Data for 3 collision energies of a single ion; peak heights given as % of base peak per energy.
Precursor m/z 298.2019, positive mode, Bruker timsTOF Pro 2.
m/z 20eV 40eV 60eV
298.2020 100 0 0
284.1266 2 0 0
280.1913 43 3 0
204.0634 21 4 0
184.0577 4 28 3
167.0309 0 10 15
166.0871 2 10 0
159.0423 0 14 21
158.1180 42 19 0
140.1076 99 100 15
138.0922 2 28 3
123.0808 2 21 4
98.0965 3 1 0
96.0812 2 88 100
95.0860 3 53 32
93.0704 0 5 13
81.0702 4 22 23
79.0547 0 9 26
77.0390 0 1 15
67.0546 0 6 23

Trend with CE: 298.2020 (C16H28NO4+) dominant early, 96.0812 (C6H10N+) dominant late.
Q: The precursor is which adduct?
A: [M+H]+
Q: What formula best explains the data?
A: C16H27NO4
Q: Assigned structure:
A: O=C(O)CCC1CCCN(C(=O)C(O)C2CCCCC2)C1
